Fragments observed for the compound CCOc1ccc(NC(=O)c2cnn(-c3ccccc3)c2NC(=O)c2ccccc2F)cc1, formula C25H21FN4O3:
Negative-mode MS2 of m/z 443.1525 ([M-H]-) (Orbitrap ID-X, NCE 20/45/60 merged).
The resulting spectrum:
> 30 %:
443.152 [C25H20FN4O3-],107.037
5–30 %:
347.114 [C19H15N4O3-],318.076 [C17H10N4O3-],280.089 [C16H11FN3O-],258.093,229.054 [C11H6FN4O-],141.045 [C9H5N2-],134.024 [C7H4NO2-],95.030 [C6H4F-]
≤ 5 %:
414.113 [C23H15FN4O3-],139.020
